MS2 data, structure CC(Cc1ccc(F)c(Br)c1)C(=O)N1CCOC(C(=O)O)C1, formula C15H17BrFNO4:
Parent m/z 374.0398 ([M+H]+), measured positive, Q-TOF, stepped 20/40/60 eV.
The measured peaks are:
ms2 <- data.frame(mass_to_charge = c(86.061, 108.038, 132.066, 135.061, 136.069, 186.956, 214.987, 374.039),
  ab = c(131, 58, 362, 121, 85, 1000, 348, 229),
  annotation = c("C4H8NO+", "C7H5F+", "C5H10NO3+", "C9H8F+", "C9H9F+", "C7H5BrF+", "C9H9BrF+", "C15H18BrFNO4+"))
Collision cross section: 163.8
